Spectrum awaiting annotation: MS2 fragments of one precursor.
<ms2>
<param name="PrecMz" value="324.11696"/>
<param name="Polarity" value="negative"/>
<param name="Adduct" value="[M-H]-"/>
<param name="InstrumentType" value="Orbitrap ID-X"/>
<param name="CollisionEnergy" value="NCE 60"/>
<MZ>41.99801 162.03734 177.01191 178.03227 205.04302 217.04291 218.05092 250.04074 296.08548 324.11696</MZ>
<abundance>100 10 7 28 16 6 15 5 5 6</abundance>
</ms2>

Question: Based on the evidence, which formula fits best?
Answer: C18H19N3OS
Question: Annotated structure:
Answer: Cc1ccc(NCc2nc3sc4c(c3c(=O)[nH]2)CCCC4)cc1
